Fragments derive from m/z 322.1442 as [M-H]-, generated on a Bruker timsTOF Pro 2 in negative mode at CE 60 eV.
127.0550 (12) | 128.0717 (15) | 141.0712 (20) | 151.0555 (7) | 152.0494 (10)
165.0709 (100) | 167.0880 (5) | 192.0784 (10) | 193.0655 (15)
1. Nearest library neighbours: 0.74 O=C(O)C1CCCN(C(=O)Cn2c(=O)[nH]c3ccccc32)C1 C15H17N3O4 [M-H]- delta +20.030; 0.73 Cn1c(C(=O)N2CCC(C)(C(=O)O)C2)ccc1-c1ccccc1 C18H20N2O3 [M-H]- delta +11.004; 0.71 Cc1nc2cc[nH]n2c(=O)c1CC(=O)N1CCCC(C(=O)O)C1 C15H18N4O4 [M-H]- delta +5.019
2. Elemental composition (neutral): C20H21NO3
3. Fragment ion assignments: 193.0655 C14H9O-; 167.0880 C13H11-; 165.0709 C13H9-; 151.0555 C12H7-; 141.0712 C11H9-; 128.0717 C6H10NO2-; 127.0550 C10H7-
4. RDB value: 11
5. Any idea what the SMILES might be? O=C(O)C1CCCN(C(=O)C2CC2c2ccc3ccccc3c2)C1
